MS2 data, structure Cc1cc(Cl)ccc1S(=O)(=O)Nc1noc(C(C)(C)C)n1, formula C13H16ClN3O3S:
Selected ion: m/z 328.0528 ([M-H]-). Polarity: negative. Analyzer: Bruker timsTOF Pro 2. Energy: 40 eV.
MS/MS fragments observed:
125.016 100 C7H6Cl-
141.011 2
165.022 2
188.978 69 C7H6ClO2S-
228.984 26
